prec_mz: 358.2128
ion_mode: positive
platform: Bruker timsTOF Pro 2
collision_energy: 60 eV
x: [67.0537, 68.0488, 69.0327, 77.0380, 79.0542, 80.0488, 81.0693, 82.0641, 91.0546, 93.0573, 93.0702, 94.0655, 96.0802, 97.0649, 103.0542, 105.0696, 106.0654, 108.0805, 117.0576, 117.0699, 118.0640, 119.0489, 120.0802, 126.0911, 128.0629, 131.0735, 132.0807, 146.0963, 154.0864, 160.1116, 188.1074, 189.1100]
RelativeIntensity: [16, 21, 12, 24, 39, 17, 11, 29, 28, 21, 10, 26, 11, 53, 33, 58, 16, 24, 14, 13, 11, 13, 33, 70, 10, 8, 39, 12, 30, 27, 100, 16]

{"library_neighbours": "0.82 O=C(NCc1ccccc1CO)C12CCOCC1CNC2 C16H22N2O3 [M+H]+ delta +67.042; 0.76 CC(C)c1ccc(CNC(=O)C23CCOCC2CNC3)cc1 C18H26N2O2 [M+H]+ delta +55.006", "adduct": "[M+H]+", "neutral_mass": "357.2052", "candidate_formulas": "C12H29ClFN7O2 (0.0 ppm), C20H27N3O3 (+0.8 ppm), C15H27F4N3O2 (+4.4 ppm), C14H29F2N3O5 (-5.6 ppm), C13H32FN5OS2 (+6.4 ppm); 39 CHNOPSFCl formulas within 10 ppm", "formula": "C20H27N3O3", "precursor_ion": "C20H28N3O3+", "fragments": "188.1074 C12H14NO+, 132.0807 C9H10N+, 126.0911 C7H12NO+, 105.0696 C8H9+, 97.0649 C6H9O+", "diagnostic_ions": "91.0546 = benzyl/tropylium", "groups": "amide, lactam, secondary amine, benzene ring, pyrrolidine", "smiles": "O=C1CCCN1Cc1ccc(CNC(=O)C23CCOCC2CNC3)cc1"}
